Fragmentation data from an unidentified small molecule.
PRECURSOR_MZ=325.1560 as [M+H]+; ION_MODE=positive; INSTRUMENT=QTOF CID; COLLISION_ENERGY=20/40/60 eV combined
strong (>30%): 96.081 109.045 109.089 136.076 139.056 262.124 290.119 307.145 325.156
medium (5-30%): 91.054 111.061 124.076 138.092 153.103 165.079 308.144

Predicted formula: C16H21FN2O4. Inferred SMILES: Cc1ccc(F)c(OCC(=O)N2CCCC(O)(CC(N)=O)C2)c1.
